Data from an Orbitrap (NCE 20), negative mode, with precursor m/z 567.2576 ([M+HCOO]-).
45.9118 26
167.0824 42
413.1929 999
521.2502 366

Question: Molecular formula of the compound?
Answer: C27H34N6O5
Question: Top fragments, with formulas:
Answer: 521.2502 C27H33N6O5-; 413.1929 C20H25N6O4-; 167.0824 C8H11N2O2-
Question: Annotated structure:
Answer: COc1cc2nc(N3CCN(C(=O)OCc4ccccc4)C(C(=O)NC(C)(C)C)C3)nc(N)c2cc1OC
